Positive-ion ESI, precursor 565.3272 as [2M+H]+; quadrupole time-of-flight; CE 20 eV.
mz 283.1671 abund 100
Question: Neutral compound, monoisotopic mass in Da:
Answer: 282.1593
Question: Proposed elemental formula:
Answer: C15H18N6
